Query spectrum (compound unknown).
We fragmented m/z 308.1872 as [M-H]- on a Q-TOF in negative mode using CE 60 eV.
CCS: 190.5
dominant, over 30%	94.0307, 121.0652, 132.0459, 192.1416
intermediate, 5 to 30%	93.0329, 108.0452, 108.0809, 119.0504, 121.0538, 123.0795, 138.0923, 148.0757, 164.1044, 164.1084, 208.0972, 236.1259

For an [M-H]- ion, the uncharged species has mass 308.1872 + 1.0073 = 309.1945 Da.
Only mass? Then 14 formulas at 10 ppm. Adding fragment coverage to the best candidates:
C17H27NO4 +1.5 ppm, 90%
C10H24FN7O3 +6.5 ppm, 69%
C15H24FN5O -6.5 ppm, 88%
C17H28ClN3 -8.7 ppm, 78%
The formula C17H27NO4 best accounts for the observed fragments, at +1.5 ppm and RDBE 5.
Explained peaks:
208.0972 C11H14NO3-, loss of C6H12O
164.1084 C10H14NO-, loss of C7H12O3
148.0757 C9H10NO-, loss of C8H16O3
132.0459 C8H6NO-, loss of C9H20O3
121.0652 C8H9O-, loss of C9H17NO3
119.0504 C8H7O-, loss of C9H19NO3
108.0809 C7H10N-, loss of C10H16O4
108.0452 C6H6NO-, loss of C11H20O3
93.0329 C6H5O-, loss of C11H21NO3
Match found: C17H27NO4 / COC1(C)CC(NC(=O)C23CCC(C(=O)O)(CC2)C3)C1(C)C
